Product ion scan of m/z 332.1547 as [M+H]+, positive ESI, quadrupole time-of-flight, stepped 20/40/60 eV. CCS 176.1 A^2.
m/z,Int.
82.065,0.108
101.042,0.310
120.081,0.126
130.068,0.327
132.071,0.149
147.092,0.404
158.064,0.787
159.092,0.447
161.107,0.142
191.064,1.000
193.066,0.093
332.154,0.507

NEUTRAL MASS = 331.1467
PRECURSOR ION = C16H22N5OS+
FRAGMENTS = 158.064 C7H12NOS+, 130.068 C6H12NS+, 101.042 C5H9S+, 82.065 C5H8N+
FORMULA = C16H21N5OS
RDBE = 9
GROUPS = lactam; thioether; benzene ring
SMILES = Cc1cccc(C)c1-n1nnnc1CSC1CCCCNC1=O
NAME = 3-({[1-(2,6-dimethylphenyl)-1H-1,2,3,4-tetrazol-5-yl]methyl}sulfanyl)azepan-2-one
